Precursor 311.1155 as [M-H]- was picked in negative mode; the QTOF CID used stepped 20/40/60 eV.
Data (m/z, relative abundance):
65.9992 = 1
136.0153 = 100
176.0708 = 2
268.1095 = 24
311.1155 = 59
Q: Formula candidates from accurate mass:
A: C13H25FO3S2 (-0.4 ppm), C16H16N4O3 (+1.7 ppm), C14H18F2N4S (+2.4 ppm), C10H21ClN4O5 (+8.7 ppm), C9H21N4O6P (+9.3 ppm); 41 CHNOPSFCl formulas within 10 ppm
Q: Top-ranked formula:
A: C16H16N4O3
Q: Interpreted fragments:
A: 268.1095 C15H14N3O2-, 136.0153 C5H2N3O2-
Q: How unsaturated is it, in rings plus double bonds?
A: 11
Q: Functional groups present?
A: amide; nitrile; benzene ring; pyrimidine
Q: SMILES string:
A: Cc1ccc(C(=O)NCCn2cc(C#N)c(=O)[nH]c2=O)cc1C
